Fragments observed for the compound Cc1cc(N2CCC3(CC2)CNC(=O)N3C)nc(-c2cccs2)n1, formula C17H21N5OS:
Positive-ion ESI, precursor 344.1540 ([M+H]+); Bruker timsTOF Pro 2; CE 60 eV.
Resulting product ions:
- above 30% of base peak: 175.033 / 204.060
- 5-30%: 110.006 / 125.071 / 134.006 / 192.059
- below 5%: 82.066 / 95.061 / 96.081 / 177.048 / 218.076 / 344.154
Collision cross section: 188.0
